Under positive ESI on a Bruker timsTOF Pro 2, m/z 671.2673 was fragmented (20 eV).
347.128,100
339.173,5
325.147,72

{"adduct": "[2M+Na]+", "formula": "C18H17FN4O"}
